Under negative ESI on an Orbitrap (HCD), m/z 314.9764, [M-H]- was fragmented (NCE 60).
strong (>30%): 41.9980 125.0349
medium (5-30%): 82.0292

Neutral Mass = 315.9840
Diagnostic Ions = 41.9980 = cyanate
Formula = C12H10Cl2N2O2S
Rdbe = 8
Groups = thioether, benzene ring, pyrimidine, aryl chloride
Smiles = O=c1cc(CSCc2c(Cl)cccc2Cl)[nH]c(=O)[nH]1
